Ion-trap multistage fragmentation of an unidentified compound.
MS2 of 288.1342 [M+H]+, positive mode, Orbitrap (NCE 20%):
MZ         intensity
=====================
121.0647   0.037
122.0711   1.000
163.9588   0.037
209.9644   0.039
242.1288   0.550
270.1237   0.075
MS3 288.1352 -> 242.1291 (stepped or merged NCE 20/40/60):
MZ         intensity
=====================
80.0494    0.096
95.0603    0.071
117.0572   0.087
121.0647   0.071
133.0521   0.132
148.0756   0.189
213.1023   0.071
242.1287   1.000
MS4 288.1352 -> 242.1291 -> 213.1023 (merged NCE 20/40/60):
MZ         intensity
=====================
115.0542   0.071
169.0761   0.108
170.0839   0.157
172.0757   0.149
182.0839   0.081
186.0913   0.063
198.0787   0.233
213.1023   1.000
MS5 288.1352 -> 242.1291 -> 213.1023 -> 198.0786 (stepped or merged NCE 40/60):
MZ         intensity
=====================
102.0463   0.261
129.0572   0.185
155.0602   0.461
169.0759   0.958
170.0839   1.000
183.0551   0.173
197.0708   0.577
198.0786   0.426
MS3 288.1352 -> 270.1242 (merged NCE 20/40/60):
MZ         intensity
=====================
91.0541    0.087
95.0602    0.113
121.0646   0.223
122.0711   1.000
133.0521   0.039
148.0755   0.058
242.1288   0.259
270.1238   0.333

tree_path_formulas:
C15H18N3O3+ -(CH2O2)-> C14H16N3O+ -(CH3N)-> C13H13N2O+ -(CH3)-> C12H10N2O+
C15H18N3O3+ -(H2O)-> C15H16N3O2+
formula: C15H17N3O3
smiles: COc1cccc(C(O)C(=O)N2CCc3cn[nH]c3C2)c1
